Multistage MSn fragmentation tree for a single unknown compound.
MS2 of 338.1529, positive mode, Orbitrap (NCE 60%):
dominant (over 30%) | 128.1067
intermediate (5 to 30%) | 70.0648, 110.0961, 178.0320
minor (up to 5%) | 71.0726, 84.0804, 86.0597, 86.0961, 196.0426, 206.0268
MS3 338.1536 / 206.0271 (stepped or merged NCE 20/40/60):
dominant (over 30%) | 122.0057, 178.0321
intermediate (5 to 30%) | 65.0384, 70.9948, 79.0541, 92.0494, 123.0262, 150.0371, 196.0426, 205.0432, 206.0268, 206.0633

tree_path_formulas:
C16H24N3O3S+, minus C6H16N2O gives C10H8NO2S+
Precursor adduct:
[M+H]+
What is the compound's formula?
C16H23N3O3S
Enter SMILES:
CC1CN(CC(=O)Nc2sc3c(c2C(N)=O)CCC3)CC(C)O1
